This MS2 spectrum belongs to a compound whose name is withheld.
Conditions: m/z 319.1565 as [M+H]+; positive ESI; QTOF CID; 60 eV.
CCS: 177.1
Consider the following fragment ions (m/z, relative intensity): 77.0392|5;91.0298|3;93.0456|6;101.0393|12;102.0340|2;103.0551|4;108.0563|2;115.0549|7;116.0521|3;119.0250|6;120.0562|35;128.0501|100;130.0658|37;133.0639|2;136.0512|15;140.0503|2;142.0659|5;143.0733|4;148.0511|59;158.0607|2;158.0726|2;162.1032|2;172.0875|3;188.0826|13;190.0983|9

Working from [M+H]+: M = 319.1565 - 1.0073 = 318.1492 Da.
Neutral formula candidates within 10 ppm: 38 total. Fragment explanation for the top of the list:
C16H19FN4O2 +0.1 ppm, 99%
C19H18N4O +3.7 ppm, 99%
C16H22N4OS -6.9 ppm, 99%
C12H15FN10 +8.5 ppm, 75%
Result: C19H18N4O (+3.7 ppm, RDBE 13). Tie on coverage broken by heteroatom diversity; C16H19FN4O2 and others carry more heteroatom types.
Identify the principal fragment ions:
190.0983 C10H12N3O+, loss of C9H7N
188.0826 C10H10N3O+, loss of C9H9N
148.0511 C7H6N3O+, loss of C12H13N
136.0512 C6H6N3O+, loss of C13H13N
130.0658 C9H8N+, loss of C10H11N3O
128.0501 C9H6N+, loss of C10H13N3O
120.0562 C6H6N3+, loss of C13H13NO
119.0250 C6H3N2O+, loss of C13H16N2
93.0456 C5H5N2+, loss of C14H14N2O
Bond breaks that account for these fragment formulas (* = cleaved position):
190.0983 *C(=O)Nc1cccnc1N1CCCC1
188.0826 *C(=O)Nc1cccnc1N1CCCC1
130.0658 *c1ccc2ccccc2n1
128.0501 *c1ccc2ccccc2n1
Compound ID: N-[2-(pyrrolidin-1-yl)pyridin-3-yl]quinoline-2-carboxamide; molecular formula C19H18N4O; SMILES O=C(Nc1cccnc1N1CCCC1)c1ccc2ccccc2n1
